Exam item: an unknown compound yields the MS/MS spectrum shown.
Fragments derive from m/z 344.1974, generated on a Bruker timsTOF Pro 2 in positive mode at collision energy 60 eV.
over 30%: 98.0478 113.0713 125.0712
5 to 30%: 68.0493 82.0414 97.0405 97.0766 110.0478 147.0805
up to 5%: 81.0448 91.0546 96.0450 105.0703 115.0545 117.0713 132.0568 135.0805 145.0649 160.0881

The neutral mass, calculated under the [M+H]+ assumption, is 344.1974 - 1.0073 = 343.1901 Da.
Mass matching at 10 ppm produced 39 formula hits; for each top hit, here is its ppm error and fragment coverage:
C19H25N3O3 +1.5 ppm, 99%
C12H22FN9O2 +6.0 ppm, 100%
C17H24F3N3O +8.7 ppm, 100%
C14H23F2N7O -9.0 ppm, 100%
C15H21N9O +9.4 ppm, 99%
Coverage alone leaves C19H25N3O3 and C12H22FN9O2 tied. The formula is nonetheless C19H25N3O3 (+1.5 ppm, RDBE 9).
Assign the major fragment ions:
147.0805 C10H11O+, loss of C9H15N3O2
125.0712 C6H9N2O+, loss of C13H17NO2
113.0713 C5H9N2O+, loss of C14H17NO2
110.0478 C5H6N2O+, loss of C14H20NO2
98.0478 C4H6N2O+, loss of C15H20NO2
97.0766 C5H9N2+, loss of C14H17NO3
68.0493 C4H6N+, loss of C15H20N2O3
Candidate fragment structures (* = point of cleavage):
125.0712 *Cc1cn(C)nc1OC
113.0713 *c1cn(C)nc1OC
110.0478 *c1cn(C)nc1OC
97.0766 *Cc1cn(C)nc1*
Note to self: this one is COc1cc(C2(C(=O)NCc3cn(C)nc3OC)CCC2)ccc1C, C19H25N3O3.
